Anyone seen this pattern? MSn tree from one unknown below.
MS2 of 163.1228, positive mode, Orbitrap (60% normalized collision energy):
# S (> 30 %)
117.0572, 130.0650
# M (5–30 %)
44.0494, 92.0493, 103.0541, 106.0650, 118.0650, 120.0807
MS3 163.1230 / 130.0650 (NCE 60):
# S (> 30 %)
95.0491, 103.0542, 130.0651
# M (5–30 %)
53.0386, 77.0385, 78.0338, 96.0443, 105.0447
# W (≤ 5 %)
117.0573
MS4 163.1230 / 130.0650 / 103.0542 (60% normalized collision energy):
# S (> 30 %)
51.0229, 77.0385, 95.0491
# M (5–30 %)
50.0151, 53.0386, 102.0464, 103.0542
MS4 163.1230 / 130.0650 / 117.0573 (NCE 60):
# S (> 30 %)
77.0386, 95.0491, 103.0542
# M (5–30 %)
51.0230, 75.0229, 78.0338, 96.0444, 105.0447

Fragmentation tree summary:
C10H15N2+, minus CH7N gives C9H8N+, minus CHN gives C8H7+
C10H15N2+, minus CH7N gives C9H8N+, minus CH gives C8H7N+
Which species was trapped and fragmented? [M+H]+
Neutral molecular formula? C10H14N2
Pathway/superclass/class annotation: Alkaloids / Nicotinic acid alkaloids
Suggested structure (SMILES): C(=CCCNC)c1cccnc1
What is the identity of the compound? Metanicotine
Which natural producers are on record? Duboisia hopwoodii
